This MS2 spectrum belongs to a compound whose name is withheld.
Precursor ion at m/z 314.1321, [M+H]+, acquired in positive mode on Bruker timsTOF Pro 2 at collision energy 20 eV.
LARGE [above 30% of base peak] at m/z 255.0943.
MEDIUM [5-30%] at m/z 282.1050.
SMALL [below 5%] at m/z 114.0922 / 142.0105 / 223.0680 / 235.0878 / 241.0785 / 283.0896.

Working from [M+H]+: M = 314.1321 - 1.0073 = 313.1248 Da.
Mass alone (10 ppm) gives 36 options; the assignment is C14H17F2N3O3, error +3.3 ppm, RDBE 7.
Here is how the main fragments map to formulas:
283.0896 C13H13F2N2O3+, loss of methylamine (CH5N)
282.1050 C13H14F2N3O2+, loss of methanol (CH4O)
255.0943 C12H13F2N2O2+, loss of C2H5NO
114.0922 C6H12NO+, loss of C8H6F2N2O2
The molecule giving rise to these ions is CNC(=O)C1(COC)CCCN1C(=O)c1ncc(F)cc1F (C14H17F2N3O3).
